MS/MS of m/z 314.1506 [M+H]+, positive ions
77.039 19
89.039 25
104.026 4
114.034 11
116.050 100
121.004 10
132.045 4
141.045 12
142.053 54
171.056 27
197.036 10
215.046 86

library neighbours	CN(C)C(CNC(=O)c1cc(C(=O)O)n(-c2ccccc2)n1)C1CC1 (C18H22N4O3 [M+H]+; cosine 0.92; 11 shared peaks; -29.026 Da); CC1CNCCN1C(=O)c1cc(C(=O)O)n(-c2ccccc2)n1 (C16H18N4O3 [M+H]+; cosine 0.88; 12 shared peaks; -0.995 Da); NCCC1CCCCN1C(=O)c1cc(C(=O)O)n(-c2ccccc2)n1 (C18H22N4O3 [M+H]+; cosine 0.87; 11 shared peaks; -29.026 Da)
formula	C17H19N3O3
diagnostic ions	77.039 = phenyl
smiles	CC1(C)CCCN1C(=O)c1cc(C(=O)O)n(-c2ccccc2)n1
instrument	Bruker timsTOF Pro 2
collision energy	60 eV
ccs	176.1
